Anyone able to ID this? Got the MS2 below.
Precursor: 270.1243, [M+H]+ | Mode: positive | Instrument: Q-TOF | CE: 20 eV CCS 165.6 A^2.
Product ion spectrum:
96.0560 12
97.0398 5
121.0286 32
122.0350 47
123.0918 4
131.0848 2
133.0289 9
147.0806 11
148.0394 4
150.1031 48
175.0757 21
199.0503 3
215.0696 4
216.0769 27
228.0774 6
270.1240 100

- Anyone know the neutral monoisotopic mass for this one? 269.1164
- State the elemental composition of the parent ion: C15H16N3O2+
- Assign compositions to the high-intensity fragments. 216.0769 C11H10N3O2+, 175.0757 C11H11O2+, 122.0350 C5H4N3O+, 121.0286 C7H5O2+, 96.0560 C4H6N3+
- Propose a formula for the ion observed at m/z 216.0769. C11H10N3O2+
- The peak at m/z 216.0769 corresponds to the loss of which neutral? C4H6
- Which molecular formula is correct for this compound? C15H15N3O2
- Number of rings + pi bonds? 10
- Identify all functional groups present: amide; benzene ring
- Write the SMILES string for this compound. n1ccnc(NC(=O)c2ccccc2OCC2CC2)c1
